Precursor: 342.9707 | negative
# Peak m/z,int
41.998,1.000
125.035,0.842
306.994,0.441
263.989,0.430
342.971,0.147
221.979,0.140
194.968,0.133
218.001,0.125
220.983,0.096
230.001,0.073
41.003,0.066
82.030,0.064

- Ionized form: [M-H]-
- Exact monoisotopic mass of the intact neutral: 343.9789
- Which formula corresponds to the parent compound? C13H10Cl2N2O3S
- Peak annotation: 306.994 C13H8ClN2O3S-; 125.035 C5H5N2O2-; 41.998 CNO-
- What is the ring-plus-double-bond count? 9
- Proposed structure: O=C(CSCc1cc(=O)[nH]c(=O)[nH]1)c1ccc(Cl)cc1Cl
- Instrument: Orbitrap ID-X, MSn scans merged into one pseudo-MS2
- Collision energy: stepped or merged NCE 15/20/40/60
